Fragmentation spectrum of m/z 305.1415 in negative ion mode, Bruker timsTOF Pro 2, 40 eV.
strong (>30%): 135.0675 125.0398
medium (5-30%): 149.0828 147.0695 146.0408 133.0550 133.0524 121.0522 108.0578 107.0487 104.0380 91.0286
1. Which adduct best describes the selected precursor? [M-H]-
2. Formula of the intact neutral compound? C15H19FN4O2
3. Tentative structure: c1cc(OC)c(CN2CC(OC)C(c3c[nH]nn3)C2)cc1F
